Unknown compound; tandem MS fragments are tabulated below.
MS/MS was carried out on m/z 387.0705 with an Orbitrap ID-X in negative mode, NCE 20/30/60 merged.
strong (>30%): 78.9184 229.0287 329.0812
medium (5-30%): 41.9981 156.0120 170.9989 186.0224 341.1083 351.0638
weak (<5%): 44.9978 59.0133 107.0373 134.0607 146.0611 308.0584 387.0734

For [M-H]- the neutral molecule weighs 387.0705 + 1.0073 = 388.0778.
The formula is C19H21BrN2O2 (-2.2 ppm, RDBE 10).
Diagnostic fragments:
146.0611 C9H8NO-, loss of C10H12BrNO
134.0607 C8H8NO-, loss of C11H12BrNO
107.0373 C6H5NO-, loss of C13H15BrNO
78.9184 Br-, loss of C19H20N2O2; bromide
41.9981 CNO-, loss of C18H20BrNO; cyanate
Structure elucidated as CC(C)(C(=O)NCc1cc2c([nH]c1=O)CCC2)c1ccccc1Br; its formula is C19H21BrN2O2.
